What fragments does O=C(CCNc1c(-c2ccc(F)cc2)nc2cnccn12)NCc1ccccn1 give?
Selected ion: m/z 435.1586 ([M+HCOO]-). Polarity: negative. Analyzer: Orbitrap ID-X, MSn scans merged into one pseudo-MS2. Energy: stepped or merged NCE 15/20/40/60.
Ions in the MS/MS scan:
[149.0719,100] "C8H9N2O-"
[389.1536,55] "C21H18FN6O-"
[155.0171,26]
[133.0405,17] "C7H5N2O-"
[92.0504,14] "C6H6N-"
[91.0552,12]
[44.9977,9]
[227.0739,8] "C12H8FN4-"
[131.0613,3] "C8H7N2-"
[106.0661,3]
[107.0613,3] "C6H7N2-"
[41.0031,2] "C2HO-"
[41.9983,2] "CNO-"
[105.0458,2] "C6H5N2-"
[78.0349,2] "C5H4N-"
